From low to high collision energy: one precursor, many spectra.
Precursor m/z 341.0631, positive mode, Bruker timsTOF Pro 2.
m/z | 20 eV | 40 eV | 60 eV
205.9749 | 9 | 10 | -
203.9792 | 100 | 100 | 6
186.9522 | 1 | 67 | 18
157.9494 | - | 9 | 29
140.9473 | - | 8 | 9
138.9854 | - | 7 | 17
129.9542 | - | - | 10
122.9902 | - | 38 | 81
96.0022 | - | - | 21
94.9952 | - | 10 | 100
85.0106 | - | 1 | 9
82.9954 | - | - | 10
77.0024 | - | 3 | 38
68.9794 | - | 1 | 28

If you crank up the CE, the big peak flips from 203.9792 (C6H6NO3S2+) to 94.9952 (C5H3S+).
Adduct: [M+H]+
Formula: C14H16N2O4S2
Smiles: CCOc1ccccc1NC(=O)c1sc(S(N)(=O)=O)cc1C
